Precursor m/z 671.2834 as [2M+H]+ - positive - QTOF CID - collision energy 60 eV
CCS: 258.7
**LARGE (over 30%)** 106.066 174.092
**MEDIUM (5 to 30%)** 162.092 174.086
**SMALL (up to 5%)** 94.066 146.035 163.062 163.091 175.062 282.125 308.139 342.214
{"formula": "C18H17N5O2", "fragments": "174.092 C11H12NO+, 162.092 C10H12NO+, 106.066 C7H8N+", "smiles": "O=C(NCc1ccc(NC(=O)C2CC2)cc1)c1ccc2[nH]nnc2c1"}
